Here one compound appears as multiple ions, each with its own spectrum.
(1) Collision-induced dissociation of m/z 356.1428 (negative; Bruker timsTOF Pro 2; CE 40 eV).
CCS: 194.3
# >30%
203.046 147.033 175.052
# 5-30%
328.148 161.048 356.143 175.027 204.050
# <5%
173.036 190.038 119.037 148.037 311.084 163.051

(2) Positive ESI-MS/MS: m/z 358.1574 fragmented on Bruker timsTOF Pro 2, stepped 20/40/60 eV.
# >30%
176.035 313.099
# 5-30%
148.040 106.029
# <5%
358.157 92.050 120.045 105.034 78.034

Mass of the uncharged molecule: 357.1501 from 356.1428 as [M-H]-, 357.1501 from 358.1574 as [M+H]+.
Empirical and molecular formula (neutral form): C19H20FN3O3
What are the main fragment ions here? from the [M+H]+ precursor, 313.099 C17H14FN2O3+; 176.035 C9H6NO3+; 148.040 C8H6NO2+; 120.045 C7H6NO+
Resolved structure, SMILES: CN(C)C(CNC(=O)c1ccc2c(c1)OCC(=O)N2)c1cccc(F)c1
